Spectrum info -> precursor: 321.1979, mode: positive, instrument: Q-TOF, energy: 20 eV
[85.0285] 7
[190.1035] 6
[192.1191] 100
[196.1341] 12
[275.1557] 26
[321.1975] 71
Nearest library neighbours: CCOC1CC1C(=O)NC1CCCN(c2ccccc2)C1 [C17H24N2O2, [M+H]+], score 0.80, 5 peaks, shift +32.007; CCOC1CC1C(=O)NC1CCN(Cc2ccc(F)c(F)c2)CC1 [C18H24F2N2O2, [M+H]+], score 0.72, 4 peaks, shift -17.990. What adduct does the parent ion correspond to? [M+H]+. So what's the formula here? C18H25FN2O2. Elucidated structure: CCOC1CC1C(=O)NC1CCCN(c2ccc(F)cc2C)C1.
